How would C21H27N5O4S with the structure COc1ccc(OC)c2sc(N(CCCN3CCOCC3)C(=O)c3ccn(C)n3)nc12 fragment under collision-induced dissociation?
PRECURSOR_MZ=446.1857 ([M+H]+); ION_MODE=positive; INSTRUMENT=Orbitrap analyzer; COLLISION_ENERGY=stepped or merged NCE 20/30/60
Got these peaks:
SMALL, ≤ 5 %	126.091 [C7H12NO+]
MEDIUM, 5–30 %	100.075 [C5H10NO+] / 127.050 / 128.107 [C7H14NO+] / 251.085 [C12H15N2O2S+]
LARGE, > 30 %	109.039 [C5H5N2O+] / 359.117 [C17H19N4O3S+] / 446.185 [C21H28N5O4S+]
